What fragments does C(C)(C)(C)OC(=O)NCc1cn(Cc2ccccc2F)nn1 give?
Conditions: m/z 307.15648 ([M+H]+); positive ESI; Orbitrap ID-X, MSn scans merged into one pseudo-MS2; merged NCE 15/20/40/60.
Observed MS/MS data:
- HIGH, above 30% of base peak: 109.04467 251.09394 162.07128
- MID, 5-30%: 207.10417 83.02905 57.01348 122.03994 161.06346
